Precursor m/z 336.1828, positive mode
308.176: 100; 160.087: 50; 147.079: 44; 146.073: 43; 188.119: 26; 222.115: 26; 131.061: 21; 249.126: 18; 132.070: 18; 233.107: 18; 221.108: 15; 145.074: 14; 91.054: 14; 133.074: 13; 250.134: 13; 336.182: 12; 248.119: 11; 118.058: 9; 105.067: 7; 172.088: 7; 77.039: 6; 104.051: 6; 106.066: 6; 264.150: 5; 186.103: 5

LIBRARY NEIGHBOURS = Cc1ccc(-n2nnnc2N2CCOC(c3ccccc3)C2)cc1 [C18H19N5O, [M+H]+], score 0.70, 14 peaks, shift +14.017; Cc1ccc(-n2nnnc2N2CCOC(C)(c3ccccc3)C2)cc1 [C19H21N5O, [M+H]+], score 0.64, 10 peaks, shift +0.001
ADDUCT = [M+H]+
FORMULA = C19H21N5O
FRAGMENTS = 147.079 C10H11O+, 106.066 C7H8N+, 104.051 C7H6N+, 91.054 C7H7+, 77.039 C6H5+
DIAGNOSTIC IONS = 91.054 = benzyl/tropylium; 77.039 = phenyl
NAME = 4-[1-(4-methylphenyl)-1H-1,2,3,4-tetrazol-5-yl]-2-phenyl-1,4-oxazepane
SMILES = Cc1ccc(-n2nnnc2N2CCCOC(c3ccccc3)C2)cc1
INSTRUMENT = Bruker timsTOF Pro 2
COLLISION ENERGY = stepped 20/40/60 eV
